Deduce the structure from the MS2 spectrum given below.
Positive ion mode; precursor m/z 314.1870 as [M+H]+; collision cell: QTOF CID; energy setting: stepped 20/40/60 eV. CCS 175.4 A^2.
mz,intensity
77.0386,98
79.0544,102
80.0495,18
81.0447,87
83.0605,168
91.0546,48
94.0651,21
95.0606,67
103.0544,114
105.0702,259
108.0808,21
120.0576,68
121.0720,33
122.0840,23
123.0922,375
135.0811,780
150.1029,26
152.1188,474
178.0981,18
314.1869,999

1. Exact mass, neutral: 313.1790
2. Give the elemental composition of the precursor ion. C18H24N3O2+
3. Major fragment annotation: 152.1188 C8H14N3+, 135.0811 C9H11O+, 123.0922 C7H11N2+, 105.0702 C8H9+, 83.0605 C4H7N2+
4. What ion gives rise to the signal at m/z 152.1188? C8H14N3+
5. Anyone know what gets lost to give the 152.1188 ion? C10H10O2
6. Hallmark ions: 91.0546 = benzyl/tropylium; 77.0386 = phenyl
7. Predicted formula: C18H23N3O2
8. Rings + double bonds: 9
9. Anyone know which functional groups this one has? amide, methoxy, benzene ring, pyrazole
10. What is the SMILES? COc1cccc(C(C)C(=O)N2Cc3cn[nH]c3C(C)(C)C2)c1
11. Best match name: 1-{7,7-dimethyl-1H,4H,5H,6H,7H-pyrazolo[4,3-c]pyridin-5-yl}-2-(3-methoxyphenyl)propan-1-one
